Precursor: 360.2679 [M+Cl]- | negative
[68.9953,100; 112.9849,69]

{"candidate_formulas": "C20H39NO2 (+1.3 ppm)", "formula": "C20H39NO2", "instrument": "Orbitrap ID-X", "collision_energy": "NCE 15/20/60 merged"}
